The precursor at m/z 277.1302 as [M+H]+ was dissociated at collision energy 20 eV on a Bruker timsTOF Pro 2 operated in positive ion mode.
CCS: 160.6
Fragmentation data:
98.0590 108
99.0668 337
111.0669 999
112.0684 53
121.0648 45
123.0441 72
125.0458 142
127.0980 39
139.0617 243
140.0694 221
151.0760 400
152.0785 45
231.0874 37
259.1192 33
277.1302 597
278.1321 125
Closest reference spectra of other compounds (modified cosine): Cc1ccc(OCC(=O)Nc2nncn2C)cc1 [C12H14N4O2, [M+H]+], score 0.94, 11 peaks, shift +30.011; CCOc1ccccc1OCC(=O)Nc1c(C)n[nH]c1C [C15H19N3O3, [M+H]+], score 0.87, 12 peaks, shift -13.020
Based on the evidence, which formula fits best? C13H16N4O3
Main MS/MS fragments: 151.0760 C9H11O2+; 140.0694 C7H10NO2+; 139.0617 C5H7N4O+; 125.0458 C4H5N4O+; 123.0441 C7H7O2+; 121.0648 C8H9O+; 111.0669 C4H7N4+; 99.0668 C3H7N4+
Enter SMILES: CCOc1ccccc1OCC(=O)Nc1n[nH]c(C)n1
